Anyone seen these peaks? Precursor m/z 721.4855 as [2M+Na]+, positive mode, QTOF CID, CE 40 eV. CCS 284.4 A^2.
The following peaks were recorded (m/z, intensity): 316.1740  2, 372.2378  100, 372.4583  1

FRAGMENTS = 372.2378 C18H31N5NaO2+
FORMULA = C18H31N5O2
RDBE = 6
GROUPS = amide, tertiary amine, morpholine
SMILES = C12(CCCC1)CN(C(=O)c1ncn(C(C)(C)C)n1)C(CN(C)C)CO2
